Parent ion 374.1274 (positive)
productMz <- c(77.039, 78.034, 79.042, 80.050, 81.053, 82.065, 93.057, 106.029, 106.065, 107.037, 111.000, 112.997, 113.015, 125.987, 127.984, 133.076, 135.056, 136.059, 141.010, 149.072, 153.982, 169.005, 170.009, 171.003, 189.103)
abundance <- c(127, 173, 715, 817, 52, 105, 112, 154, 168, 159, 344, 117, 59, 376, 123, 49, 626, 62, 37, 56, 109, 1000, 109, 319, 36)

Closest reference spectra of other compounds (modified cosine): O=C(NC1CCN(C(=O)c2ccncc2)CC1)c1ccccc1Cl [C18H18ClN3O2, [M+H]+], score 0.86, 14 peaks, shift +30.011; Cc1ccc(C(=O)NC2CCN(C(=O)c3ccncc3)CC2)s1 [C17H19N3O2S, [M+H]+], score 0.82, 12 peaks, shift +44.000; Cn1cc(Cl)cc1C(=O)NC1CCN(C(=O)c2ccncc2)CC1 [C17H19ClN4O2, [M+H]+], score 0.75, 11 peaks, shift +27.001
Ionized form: [M+H]+
Candidate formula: C19H20ClN3O3
Assigned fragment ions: 169.005 C8H6ClO2+, 80.050 C5H6N+, 79.042 C5H5N+
Structurally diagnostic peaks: 77.039 = phenyl
What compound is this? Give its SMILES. COc1cc(Cl)ccc1C(=O)NC1CCN(C(=O)c2ccncc2)CC1
Which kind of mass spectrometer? Bruker timsTOF Pro 2
Collision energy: 60 eV
Collision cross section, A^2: 199.7
